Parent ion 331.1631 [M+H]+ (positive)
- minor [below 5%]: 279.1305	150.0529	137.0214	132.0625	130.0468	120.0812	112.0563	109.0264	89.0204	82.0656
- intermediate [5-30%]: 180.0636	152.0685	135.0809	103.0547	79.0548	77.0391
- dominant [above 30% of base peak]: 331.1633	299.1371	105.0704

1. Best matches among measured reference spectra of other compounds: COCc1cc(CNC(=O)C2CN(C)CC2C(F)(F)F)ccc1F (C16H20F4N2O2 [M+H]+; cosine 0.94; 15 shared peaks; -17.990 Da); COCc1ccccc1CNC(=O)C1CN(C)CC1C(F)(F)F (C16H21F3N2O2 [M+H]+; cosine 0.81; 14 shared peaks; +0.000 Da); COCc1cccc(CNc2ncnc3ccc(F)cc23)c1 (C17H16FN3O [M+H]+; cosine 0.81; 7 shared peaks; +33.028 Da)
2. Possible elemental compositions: C16H21F3N2O2 (+0.9 ppm), C8H24Cl2N10 (-1.3 ppm), C10H26N4O6S (-4.5 ppm), C12H26O10 (+9.8 ppm); 46 CHNOPSFCl formulas within 10 ppm
3. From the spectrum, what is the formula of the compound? C16H21F3N2O2
4. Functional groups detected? amide, methoxy, tertiary amine, benzene ring, pyrrolidine, trifluoromethyl
5. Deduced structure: COCc1cccc(CNC(=O)C2CN(C)CC2C(F)(F)F)c1
6. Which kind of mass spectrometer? Bruker timsTOF Pro 2
7. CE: 20/40/60 eV combined
8. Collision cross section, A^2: 170.3
